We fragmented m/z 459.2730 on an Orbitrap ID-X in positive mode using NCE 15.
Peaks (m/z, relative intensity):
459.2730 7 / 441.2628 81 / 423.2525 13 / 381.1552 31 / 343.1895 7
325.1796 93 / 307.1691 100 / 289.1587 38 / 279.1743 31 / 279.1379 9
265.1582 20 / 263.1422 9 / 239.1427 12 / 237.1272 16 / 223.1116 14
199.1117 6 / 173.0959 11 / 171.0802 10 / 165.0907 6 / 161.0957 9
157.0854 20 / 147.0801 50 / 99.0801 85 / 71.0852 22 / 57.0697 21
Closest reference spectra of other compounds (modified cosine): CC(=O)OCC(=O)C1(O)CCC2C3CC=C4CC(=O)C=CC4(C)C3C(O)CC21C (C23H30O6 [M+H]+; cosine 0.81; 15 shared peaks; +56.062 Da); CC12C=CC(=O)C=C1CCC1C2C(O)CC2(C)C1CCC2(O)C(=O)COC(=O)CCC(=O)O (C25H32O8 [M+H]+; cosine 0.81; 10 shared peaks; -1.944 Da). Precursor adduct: [M+H]+. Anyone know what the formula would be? C27H38O6. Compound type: Steroids and steroid derivatives / Pregnane steroids. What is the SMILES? C1(O)(C(=O)COC(=O)CC(C)(C)C)CCC2C3CCC4=CC(=O)C=CC4(C)C3C(O)CC21C. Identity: prednisolone tebutate.
